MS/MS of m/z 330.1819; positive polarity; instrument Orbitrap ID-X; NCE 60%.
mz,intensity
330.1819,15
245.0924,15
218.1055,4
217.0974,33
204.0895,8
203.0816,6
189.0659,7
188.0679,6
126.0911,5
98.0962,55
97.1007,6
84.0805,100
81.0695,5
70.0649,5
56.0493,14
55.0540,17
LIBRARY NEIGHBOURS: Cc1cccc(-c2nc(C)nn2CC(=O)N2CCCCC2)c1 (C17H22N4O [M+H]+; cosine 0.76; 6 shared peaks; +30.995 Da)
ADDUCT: [M+H]+
FORMULA: C18H23N3O3
DIAGNOSTIC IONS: 84.0805 = tetrahydropyridinium (piperidine type)
SMILES: c1c2c(cc3c1nc(CC)n3CC(=O)N1CCCCC1)OCCO2
